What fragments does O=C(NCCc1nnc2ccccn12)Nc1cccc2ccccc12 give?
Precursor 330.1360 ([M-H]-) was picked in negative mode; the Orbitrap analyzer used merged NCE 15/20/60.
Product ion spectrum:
**strong [>30%]** 142.065 [C10H8N-]
**medium [5-30%]** 41.998 [CNO-]	187.062 [C9H7N4O-]	284.096
**weak [<5%]** 241.090	330.136 [C19H16N5O-]
